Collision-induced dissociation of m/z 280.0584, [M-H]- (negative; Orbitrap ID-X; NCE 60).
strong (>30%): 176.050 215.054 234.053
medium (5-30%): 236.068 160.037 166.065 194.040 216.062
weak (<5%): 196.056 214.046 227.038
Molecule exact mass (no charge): 281.0664. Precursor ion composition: C14H9F3NO2-. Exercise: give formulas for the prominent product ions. 236.068 C13H9F3N-, 234.053 C13H7F3N-, 216.062 C13H8F2N-, 215.054 C13H7F2N-, 194.040 C13H5FN-, 176.050 C13H6N-, 166.065 C12H8N-, 160.037 C7H5F3N-. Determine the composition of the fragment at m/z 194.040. C13H5FN-. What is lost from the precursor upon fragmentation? CO2 (carbon dioxide) to 236.068; CH2O2 (formic acid (or H2O + CO)) to 234.053. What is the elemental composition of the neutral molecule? C14H10F3NO2. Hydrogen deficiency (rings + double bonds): 9. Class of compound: Benzoic acids and derivatives. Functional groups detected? carboxylic acid; aniline nitrogen; benzene ring; trifluoromethyl. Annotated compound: flufenamic acid. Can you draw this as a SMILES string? O=C(O)c1ccccc1Nc1cccc(C(F)(F)F)c1.
